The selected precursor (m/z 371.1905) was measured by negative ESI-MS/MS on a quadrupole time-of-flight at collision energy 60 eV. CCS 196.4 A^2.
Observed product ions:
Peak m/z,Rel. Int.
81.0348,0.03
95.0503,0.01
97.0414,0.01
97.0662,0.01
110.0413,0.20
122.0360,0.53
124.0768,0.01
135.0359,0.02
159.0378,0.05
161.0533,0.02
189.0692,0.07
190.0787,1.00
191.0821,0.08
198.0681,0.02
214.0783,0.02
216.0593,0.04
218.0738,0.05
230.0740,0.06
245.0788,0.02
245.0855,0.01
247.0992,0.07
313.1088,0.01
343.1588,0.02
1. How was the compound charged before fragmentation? [M-H]-
2. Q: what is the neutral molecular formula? C20H25FN4O2
3. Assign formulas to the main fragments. 230.0740 C12H9FN3O-, 218.0738 C11H9FN3O-, 190.0787 C10H9FN3-, 159.0378 C9H4FN2-, 122.0360 C5H4N3O-
4. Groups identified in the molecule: amide, alcohol, tertiary amine, benzene ring, pyrrolidine, pyrazole, aryl fluoride
5. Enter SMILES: Cc1cc(NC(=O)CN2CCC(O)C23CCCC3)n(-c2ccc(F)cc2)n1
